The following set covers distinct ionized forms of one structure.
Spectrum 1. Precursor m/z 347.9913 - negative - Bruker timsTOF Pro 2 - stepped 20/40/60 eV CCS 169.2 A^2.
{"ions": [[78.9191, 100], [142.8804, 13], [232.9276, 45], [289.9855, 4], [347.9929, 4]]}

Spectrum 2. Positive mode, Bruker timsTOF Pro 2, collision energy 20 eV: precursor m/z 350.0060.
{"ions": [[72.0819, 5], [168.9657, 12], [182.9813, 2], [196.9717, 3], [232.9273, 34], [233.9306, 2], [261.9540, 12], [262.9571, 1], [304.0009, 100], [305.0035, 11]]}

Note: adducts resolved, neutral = 348.9986 from 347.9913 as [M-H]-, 348.9987 from 350.0060 as [M+H]+.
Composition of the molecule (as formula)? C12H16BrNO4S
Which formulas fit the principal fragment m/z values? from the [M-H]- precursor, 289.9855 C10H13BrNO2S-; 232.9276 C7H6BrO2S-; 78.9191 Br-
Please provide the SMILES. CCCN(CC(=O)O)S(=O)(=O)c1cccc(C)c1Br
